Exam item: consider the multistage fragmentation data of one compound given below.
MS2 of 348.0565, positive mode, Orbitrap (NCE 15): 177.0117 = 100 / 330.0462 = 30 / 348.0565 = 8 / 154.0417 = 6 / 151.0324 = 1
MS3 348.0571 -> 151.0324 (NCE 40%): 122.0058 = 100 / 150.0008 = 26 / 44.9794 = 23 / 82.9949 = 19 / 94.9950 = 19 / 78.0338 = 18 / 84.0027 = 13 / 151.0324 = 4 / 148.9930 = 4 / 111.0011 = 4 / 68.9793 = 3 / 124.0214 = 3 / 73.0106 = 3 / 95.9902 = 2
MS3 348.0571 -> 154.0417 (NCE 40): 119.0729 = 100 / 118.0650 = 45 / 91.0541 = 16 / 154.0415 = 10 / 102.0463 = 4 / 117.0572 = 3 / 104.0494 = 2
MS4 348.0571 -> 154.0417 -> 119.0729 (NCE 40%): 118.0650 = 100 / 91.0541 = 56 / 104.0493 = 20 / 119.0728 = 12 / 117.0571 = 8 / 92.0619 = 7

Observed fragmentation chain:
C16H15ClN3O2S+ -(C9H8ClNO2)-> C7H7N2S+
C16H15ClN3O2S+ -(C8H6N2O2S)-> C8H9ClN+ -(Cl)-> C8H9N+
Q: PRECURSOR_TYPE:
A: [M+H]+
Q: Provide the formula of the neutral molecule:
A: C16H14ClN3O2S
Q: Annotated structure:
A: O=C(NCC(O)c1cccc(Cl)c1)c1cn[nH]c1-c1ccsc1
